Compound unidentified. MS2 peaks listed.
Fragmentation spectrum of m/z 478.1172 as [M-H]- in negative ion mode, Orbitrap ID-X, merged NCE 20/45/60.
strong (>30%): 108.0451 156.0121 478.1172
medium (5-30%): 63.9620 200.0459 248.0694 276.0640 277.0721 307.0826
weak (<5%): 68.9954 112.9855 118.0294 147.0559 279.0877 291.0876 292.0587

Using [M-H]-, the arithmetic 478.1172 + 1.0073 gives 479.1245 Da for M.
Formula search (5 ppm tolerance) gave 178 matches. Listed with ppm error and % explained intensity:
C22H24F2N3O3PS +0.1 ppm, 99%
C23H24ClF2N3O2S -0.2 ppm, 99%
C17H26ClN5O7S +0.7 ppm, 97%
C16H26N5O8PS +1.1 ppm, 97%
C23H21N5O5S -3.9 ppm, 97%
Candidate C23H21N5O5S preferred (-3.9 ppm, RDBE 16); candidates such as C22H24F2N3O3PS achieve the same coverage only with more heteroatom kinds.
Explaining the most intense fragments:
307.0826 C16H11N4O3-, loss of C7H9NO2S
291.0876 C16H11N4O2-, loss of C7H9NO3S
277.0721 C15H9N4O2-, loss of C8H11NO3S
156.0121 C6H6NO2S-, loss of C17H14N4O3
63.9620 O2S-, loss of C23H20N5O3
Structural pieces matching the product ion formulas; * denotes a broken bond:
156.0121 *S(=O)(=O)c1ccc(C)cn1
Assigned: Avosentan / C23H21N5O5S / COc1ccccc1Oc1c(NS(=O)(=O)c2ccc(C)cn2)nc(-c2ccncc2)nc1OC
Assign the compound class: Organoheterocyclic compounds > Diazines > Pyrimidines and pyrimidine derivatives
